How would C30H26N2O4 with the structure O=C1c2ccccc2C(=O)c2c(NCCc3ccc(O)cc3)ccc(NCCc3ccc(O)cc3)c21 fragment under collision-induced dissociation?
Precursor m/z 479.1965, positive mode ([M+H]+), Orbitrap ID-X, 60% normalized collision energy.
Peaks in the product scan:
major, above 30% of base peak: 121.065. moderate, 5-30%: 93.070 103.054 239.082 251.083.
